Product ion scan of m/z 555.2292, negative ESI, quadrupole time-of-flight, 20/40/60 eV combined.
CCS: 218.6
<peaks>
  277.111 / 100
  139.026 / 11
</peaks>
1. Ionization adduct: [2M-H]-
2. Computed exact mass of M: 278.1179
3. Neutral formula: C13H15FN4O2
4. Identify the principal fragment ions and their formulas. 139.026 C4H3N4O2-
5. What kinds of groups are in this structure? amide; benzene ring; aryl fluoride
6. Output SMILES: CC(C)(C(=O)NCc1n[nH]c(=O)[nH]1)c1ccc(F)cc1
7. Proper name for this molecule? 2-(4-fluorophenyl)-2-methyl-N-[(5-oxo-4,5-dihydro-1H-1,2,4-triazol-3-yl)methyl]propanamide
